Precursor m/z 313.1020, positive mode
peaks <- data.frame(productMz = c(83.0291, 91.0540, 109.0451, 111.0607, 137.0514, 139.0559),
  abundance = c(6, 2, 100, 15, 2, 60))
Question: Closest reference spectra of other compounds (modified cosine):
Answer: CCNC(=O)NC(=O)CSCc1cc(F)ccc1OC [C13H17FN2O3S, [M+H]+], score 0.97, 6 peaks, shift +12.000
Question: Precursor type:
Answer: [M+H]+
Question: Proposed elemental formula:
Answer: C14H17FN2O3S
Question: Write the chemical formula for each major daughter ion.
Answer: 139.0559 C8H8FO+, 111.0607 C7H8F+, 109.0451 C7H6F+
Question: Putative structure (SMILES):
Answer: COc1ccc(F)cc1CSCC(=O)NC(=O)NC1CC1
Question: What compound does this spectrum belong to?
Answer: 3-cyclopropyl-1-(2-{[(5-fluoro-2-methoxyphenyl)methyl]sulfanyl}acetyl)urea
Question: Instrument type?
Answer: Bruker timsTOF Pro 2
Question: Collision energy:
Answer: 40 eV
Question: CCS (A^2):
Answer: 160.2
